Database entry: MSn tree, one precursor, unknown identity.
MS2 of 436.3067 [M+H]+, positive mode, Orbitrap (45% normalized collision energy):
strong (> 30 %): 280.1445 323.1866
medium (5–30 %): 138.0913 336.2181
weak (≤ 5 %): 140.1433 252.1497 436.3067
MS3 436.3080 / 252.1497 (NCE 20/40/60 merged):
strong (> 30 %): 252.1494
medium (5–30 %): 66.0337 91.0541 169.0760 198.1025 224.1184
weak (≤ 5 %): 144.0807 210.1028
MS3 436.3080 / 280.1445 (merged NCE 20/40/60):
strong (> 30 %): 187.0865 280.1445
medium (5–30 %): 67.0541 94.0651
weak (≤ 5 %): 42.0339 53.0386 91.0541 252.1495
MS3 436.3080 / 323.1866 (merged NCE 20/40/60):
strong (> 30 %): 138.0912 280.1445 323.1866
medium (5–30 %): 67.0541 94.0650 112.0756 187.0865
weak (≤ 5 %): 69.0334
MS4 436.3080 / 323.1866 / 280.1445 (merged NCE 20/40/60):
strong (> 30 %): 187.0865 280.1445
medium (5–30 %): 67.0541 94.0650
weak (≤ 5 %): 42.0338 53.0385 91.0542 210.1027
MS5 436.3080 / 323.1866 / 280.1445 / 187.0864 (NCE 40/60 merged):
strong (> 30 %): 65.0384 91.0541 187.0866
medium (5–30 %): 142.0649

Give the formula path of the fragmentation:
C26H38N5O+, minus C10H20N2O gives C16H18N3+
C26H38N5O+, minus C9H20N2 gives C17H18N3O+
C26H38N5O+, minus C7H15N gives C19H23N4O+, minus C2H5N gives C17H18N3O+
Elemental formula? C26H37N5O. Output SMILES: Cc1ccc(-c2ccc(N3CCCC(C(=O)NCCN(C)C4CCCCC4)C3)nn2)cc1.
